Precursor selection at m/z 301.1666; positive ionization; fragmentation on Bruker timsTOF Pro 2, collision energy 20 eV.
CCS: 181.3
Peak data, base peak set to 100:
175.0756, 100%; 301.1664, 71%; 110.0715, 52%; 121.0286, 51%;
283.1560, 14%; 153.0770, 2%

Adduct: [M+H]+
Formula: C16H20N4O2
Smiles: Cn1cnnc1CCNC(=O)c1ccc(OCC2CC2)cc1
